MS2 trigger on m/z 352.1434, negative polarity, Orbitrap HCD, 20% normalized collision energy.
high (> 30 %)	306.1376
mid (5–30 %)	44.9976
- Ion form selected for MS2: [M+HCOO]-
- What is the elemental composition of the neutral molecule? C16H22ClN3O
- Annotated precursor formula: C17H23ClN3O3-
- Observed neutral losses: CH2O2 (formic acid from the adduct) to 306.1376
- Hydrogen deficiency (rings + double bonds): 7
- Putative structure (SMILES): CC(CCCNCCO)Nc1ccnc2cc(Cl)ccc12
- Name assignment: Cletoquine
